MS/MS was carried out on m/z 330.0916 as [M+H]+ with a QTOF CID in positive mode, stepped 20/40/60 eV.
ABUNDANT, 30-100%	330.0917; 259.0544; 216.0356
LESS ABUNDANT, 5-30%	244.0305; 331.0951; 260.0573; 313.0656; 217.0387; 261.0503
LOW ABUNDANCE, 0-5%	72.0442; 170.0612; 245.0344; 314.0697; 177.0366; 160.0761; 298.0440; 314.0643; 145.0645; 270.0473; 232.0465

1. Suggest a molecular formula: C16H15N3O3S
2. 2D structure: COc1ccc(-c2cc3ncn(CCC(N)=O)c(=O)c3s2)cc1
